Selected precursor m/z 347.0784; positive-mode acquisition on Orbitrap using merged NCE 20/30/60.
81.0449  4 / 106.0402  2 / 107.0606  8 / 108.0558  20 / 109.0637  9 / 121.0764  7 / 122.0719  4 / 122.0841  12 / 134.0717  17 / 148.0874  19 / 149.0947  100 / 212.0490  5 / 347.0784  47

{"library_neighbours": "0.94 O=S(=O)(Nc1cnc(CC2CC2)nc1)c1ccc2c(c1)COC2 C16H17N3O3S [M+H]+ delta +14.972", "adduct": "[M+H]+", "candidate_formulas": "C13H13F3N4O2S (0.0 ppm), C11H24ClN2O2PS2 (+1.7 ppm), C12H17F3O6S (+3.8 ppm), C10H15ClN8O2S (-4.6 ppm); 54 CHNOPSFCl formulas within 5 ppm", "formula": "C13H13F3N4O2S", "fragments": "149.0947 C8H11N3+, 148.0874 C8H10N3+, 108.0558 C5H6N3+", "smiles": "O=S(=O)(Nc1cnc(CC2CC2)nc1)c1c[nH]c(C(F)(F)F)c1"}
